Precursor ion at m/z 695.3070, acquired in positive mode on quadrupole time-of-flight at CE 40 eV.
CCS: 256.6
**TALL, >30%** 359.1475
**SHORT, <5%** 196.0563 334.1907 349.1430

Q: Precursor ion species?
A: [2M+Na]+
Q: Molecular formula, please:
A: C19H20N4O2
Q: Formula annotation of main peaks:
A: 359.1475 C19H20N4NaO2+
